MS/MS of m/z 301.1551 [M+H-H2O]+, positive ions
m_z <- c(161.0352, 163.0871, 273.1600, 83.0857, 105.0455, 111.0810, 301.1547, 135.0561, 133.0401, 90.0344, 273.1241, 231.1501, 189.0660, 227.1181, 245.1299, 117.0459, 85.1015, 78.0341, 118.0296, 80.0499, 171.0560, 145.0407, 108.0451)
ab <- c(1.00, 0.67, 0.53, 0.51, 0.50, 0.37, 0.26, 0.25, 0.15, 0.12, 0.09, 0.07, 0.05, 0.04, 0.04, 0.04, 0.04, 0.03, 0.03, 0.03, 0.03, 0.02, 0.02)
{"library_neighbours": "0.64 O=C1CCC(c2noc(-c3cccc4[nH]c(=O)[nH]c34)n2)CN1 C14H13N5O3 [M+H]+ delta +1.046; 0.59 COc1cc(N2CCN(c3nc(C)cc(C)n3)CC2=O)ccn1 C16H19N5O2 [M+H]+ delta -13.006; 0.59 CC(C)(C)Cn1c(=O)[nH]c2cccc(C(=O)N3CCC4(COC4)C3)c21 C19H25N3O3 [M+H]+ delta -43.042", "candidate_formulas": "C17H22N2O4 (+1.4 ppm), C15H27FN2S2 (-5.0 ppm), C12H22F4N2O3 (+5.4 ppm), C18H23FN2S (+5.6 ppm), C16H25F2O2P (+7.4 ppm); 33 CHNOPSFCl formulas within 10 ppm", "formula": "C17H22N2O4", "fragments": "273.1600 C16H21N2O2+, 163.0871 C9H11N2O+, 161.0352 C8H5N2O2+", "groups": "carboxylic acid, amide, nitrile, benzene ring", "smiles": "CCOc1ccc(C#N)cc1NC(=O)CC(CC)(CC)C(=O)O", "instrument": "Bruker timsTOF Pro 2", "collision_energy": "20/40/60 eV combined", "ccs": "178.5"}
